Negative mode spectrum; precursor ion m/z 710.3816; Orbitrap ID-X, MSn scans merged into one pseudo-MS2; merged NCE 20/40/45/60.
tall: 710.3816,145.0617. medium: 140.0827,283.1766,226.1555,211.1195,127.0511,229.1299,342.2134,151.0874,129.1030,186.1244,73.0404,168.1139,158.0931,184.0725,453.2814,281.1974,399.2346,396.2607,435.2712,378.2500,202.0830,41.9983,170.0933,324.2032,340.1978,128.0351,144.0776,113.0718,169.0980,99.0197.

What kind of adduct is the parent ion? [M-H]-. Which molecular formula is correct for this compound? C31H53N9O10. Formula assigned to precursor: C31H52N9O10-. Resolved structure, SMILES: CCC(C)C(NC(=O)CNC(=O)C(CC(C)C)NC(=O)C1CCCN1C(=O)CN)C(=O)NC(C)C(=O)NCC(=O)NC(CCC(N)=O)C(=O)O. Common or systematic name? Gplgiagq.
